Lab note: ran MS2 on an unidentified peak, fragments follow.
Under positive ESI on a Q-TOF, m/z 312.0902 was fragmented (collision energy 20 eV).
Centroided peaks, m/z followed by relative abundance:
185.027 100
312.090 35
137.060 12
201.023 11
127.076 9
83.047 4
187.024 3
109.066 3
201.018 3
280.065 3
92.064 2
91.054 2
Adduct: [M+H-CH3OH]+
Formula: C15H21NO6S
Groups: carboxylic acid, methoxy, sulfonamide, benzene ring
Smiles: COCc1ccc(OC)c(S(=O)(=O)N(C)C2CC(C(=O)O)C2)c1
